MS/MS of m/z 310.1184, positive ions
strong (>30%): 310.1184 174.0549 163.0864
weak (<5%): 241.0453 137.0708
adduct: [M+H]+
candidate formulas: C17H15N3O3 (-0.7 ppm), C13H19F3NO2P (+1.9 ppm), C12H15F4N3O2 (+3.5 ppm); 21 CHNOPSFCl formulas within 5 ppm
formula: C17H15N3O3
fragments: 174.0549 C10H8NO2+; 163.0864 C9H11N2O+
smiles: O=C1c2ccccc2C(=O)N1CCn1nc(C2CC2)ccc1=O
instrument: Orbitrap ID-X
collision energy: NCE 20%
